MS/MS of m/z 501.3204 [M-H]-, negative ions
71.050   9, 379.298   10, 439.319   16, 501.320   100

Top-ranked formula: C30H46O6
What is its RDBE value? 8
NP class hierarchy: Terpenoids; Triterpenoids
Which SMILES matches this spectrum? CC1CCC2(C(=O)O)CCC3(C)C(=CCC4C5(C)CCC(O)C(C)(C(=O)O)C5CCC43C)C2C1(C)O
What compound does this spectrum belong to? Ilexgenin A
Which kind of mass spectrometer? Orbitrap ID-X
Energy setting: stepped or merged NCE 20/60
